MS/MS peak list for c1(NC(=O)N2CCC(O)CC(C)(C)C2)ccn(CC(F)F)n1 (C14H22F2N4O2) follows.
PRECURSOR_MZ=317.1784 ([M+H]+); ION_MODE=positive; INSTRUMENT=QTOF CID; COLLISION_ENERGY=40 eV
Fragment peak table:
mz,intensity,formula
81.0701,33,C6H9+
84.0809,56,C5H10N+
97.1014,40,C7H13+
109.1016,116,C8H13+
124.1125,39,C8H14N+
126.1285,541,C8H16N+
144.1393,102,C8H18NO+
152.1073,51,C9H14NO+
154.0419,177,
174.0479,999,C6H6F2N3O+
299.1690,24,C14H21F2N4O+
